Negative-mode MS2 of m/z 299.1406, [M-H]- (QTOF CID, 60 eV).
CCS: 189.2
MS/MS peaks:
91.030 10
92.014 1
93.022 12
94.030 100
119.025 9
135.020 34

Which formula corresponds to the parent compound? C17H20N2O3. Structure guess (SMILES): CC(C)OCc1ccc(CNC(=O)c2ccc(O)nc2)cc1. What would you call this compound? 6-hydroxy-N-({4-[(propan-2-yloxy)methyl]phenyl}methyl)pyridine-3-carboxamide.
